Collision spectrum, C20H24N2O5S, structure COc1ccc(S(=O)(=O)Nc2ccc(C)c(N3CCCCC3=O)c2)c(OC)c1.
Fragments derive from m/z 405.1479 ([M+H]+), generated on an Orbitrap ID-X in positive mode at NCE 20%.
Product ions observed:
mz | int
153.054 | 6
201.021 | 82
203.118 | 39
204.126 | 57
219.032 | 17
219.113 | 7
219.149 | 17
267.080 | 37
285.090 | 14
405.147 | 100
